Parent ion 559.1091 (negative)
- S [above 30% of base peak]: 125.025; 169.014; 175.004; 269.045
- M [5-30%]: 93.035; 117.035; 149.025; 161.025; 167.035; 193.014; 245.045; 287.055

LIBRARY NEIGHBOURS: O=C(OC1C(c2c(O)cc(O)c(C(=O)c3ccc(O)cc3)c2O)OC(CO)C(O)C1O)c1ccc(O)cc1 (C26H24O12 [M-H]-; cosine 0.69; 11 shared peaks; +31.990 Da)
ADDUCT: [M-H]-
FORMULA: C26H24O14
PRECURSOR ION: C26H23O14-
FRAGMENTS: 269.045 C15H9O5-, 175.004 C9H3O4-, 125.025 C6H5O3-
SMILES: O=C(OC1C(c2c(O)cc(O)c(C(=O)c3ccc(O)cc3)c2O)OC(CO)C(O)C1O)c1cc(O)c(O)c(O)c1
INSTRUMENT: Orbitrap ID-X
COLLISION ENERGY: 60% (normalized)
